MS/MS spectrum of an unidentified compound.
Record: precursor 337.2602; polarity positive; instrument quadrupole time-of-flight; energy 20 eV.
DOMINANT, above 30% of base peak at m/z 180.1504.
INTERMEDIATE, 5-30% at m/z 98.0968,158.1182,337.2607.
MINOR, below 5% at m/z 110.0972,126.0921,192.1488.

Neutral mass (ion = [M+H]+): 337.2602 - 1.0073 = 336.2529 Da.
There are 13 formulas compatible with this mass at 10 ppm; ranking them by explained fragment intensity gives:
C18H32N4O2 +1.2 ppm, 100%
C11H29FN10O +5.8 ppm, 97%
C16H37N2O3P -3.7 ppm, 96%
Parsimony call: C18H32N4O2 (+1.2 ppm, RDBE 5) beats C11H29FN10O, which covers the fragments equally but needs more heteroatom kinds.
Diagnostic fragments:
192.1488 C11H18N3+, loss of C7H15NO2
180.1504 C10H18N3+, loss of C8H15NO2
158.1182 C8H16NO2+, loss of C10H17N3
98.0968 C6H12N+, loss of C12H21N3O2
Here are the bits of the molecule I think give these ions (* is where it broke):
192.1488 *CC1CCCN(C)C1c1cncn1C
180.1504 *C1CCCN(C)C1c1cncn1C
158.1182 *CNCC1(OC)CCOCC1
98.0968 *C1CCCN(C)C1*
All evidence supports C18H32N4O2 with the connectivity COC1(CNCC2CCCN(C)C2c2cncn2C)CCOCC1.
